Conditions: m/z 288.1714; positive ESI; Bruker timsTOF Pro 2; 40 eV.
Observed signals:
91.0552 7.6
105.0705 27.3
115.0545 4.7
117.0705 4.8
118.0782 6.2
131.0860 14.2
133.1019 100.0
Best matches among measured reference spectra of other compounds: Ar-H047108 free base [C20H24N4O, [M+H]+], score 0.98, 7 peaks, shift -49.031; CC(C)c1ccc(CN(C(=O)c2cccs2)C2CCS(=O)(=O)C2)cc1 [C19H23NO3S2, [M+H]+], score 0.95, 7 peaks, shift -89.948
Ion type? [M+H]+
Mass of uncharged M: 287.1634
Predicted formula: C16H21N3O2
For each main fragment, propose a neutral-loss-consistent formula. 133.1019 C10H13+; 131.0860 C10H11+; 118.0782 C9H10+; 117.0705 C9H9+; 115.0545 C9H7+; 105.0705 C8H9+; 91.0552 C7H7+
Molecule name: 3-(3,5-dimethyl-1,2-oxazol-4-yl)-1-[1-(3,5-dimethylphenyl)ethyl]urea
Give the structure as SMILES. Cc1cc(C)cc(C(C)NC(=O)Nc2c(C)noc2C)c1
